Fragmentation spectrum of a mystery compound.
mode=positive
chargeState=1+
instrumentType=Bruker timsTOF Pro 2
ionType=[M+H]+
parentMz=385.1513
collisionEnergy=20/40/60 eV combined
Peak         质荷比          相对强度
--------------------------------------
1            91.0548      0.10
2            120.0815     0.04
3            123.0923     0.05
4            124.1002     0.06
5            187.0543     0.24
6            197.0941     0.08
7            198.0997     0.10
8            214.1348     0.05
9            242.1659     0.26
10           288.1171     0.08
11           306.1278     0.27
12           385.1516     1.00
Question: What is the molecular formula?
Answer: C17H22F2N4O2S
Question: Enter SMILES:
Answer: CCn1nc(C)c(S(=O)(=O)Nc2ccc3c(c2)CN(CC(F)F)C3)c1C
